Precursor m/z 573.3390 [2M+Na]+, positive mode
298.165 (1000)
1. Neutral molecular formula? C14H21N5O
2. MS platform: Bruker timsTOF Pro 2
3. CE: 40 eV
4. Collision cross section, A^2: 252.3
